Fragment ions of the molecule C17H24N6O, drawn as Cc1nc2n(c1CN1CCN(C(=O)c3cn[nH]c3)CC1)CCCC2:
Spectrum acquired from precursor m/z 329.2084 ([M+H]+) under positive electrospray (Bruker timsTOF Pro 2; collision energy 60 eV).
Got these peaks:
137.108 100 C8H13N2+
149.108 43 C9H13N2+
95.062 29 C5H7N2+
95.025 21 C4H3N2O+
109.077 16 C6H9N2+
121.077 15 C7H9N2+
80.051 9 C5H6N+
134.084 6 C8H10N2+
CCS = 203.3
